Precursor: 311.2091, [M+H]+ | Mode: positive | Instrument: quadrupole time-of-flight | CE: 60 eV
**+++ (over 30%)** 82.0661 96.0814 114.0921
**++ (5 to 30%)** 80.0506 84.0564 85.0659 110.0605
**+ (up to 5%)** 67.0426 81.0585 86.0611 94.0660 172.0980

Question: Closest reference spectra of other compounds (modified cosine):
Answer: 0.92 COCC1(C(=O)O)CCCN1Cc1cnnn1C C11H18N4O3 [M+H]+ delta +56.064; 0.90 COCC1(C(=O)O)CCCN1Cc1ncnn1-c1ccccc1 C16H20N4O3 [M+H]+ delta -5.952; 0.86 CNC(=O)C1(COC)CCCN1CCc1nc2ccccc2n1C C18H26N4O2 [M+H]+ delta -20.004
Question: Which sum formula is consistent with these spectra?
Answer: C15H26N4O3
Question: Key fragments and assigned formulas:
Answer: 114.0921 C6H12NO+, 96.0814 C6H10N+, 82.0661 C5H8N+
Question: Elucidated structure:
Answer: COCC1(C(=O)OC(C)(C)C)CCCN1Cc1cnnn1C
